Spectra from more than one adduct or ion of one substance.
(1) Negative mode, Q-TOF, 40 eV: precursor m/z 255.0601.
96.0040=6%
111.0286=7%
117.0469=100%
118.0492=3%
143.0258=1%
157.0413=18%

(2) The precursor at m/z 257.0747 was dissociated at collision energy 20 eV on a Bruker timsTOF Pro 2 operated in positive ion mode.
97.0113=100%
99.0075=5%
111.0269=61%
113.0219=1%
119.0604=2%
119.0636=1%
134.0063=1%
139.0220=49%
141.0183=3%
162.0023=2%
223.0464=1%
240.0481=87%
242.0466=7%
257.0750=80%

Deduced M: 256.0674 from 255.0601 as [M-H]-; 256.0674 from 257.0747 as [M+H]+.
1. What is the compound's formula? C14H12N2OS
2. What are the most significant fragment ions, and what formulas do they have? from the [M+H]+ precursor, 240.0481 C14H10NOS+; 139.0220 C7H7OS+; 111.0269 C6H7S+; 97.0113 C5H5S+
3. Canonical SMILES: N#Cc1ccccc1NC(=O)CCc1ccsc1
